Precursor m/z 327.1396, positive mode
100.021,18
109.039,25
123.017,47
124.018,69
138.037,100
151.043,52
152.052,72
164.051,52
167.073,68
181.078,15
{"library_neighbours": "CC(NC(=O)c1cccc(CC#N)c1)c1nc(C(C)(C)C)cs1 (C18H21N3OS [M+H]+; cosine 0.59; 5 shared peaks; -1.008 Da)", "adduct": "[M+H]+", "neutral_mass": "326.1314", "candidate_formulas": "C16H18N6S (+2.9 ppm), C18H19ClN4 (+7.7 ppm), C15H25F3S2 (-8.1 ppm), C14H24ClFO5 (+8.3 ppm); 53 CHNOPSFCl formulas within 10 ppm", "formula": "C16H18N6S", "rdbe": "11", "groups": "thioether, benzene ring, pyrazole, pyrimidine", "name": "N4-{[3-(ethylsulfanyl)phenyl]methyl}-6-(1H-pyrazol-1-yl)pyrimidine-4,5-diamine", "smiles": "c1(SCC)cccc(CNc2ncnc(-n3cccn3)c2N)c1", "instrument": "Bruker timsTOF Pro 2", "collision_energy": "60 eV", "ccs": "171.8"}
